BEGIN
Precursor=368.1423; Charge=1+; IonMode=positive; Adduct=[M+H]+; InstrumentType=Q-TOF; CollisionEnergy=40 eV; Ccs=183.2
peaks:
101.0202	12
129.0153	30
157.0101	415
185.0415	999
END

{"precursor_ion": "C17H20F2N3O4+", "fragments": "185.0415 C9H7F2O2+, 157.0101 C7H3F2O2+, 129.0153 C6H3F2O+", "formula": "C17H19F2N3O4", "rdbe": "9", "groups": "amide, methoxy, benzene ring, pyrrolidine, aryl fluoride", "smiles": "CCOc1ccc(F)c(C(=O)N2CC(OC)CC2c2nnc(C)o2)c1F"}
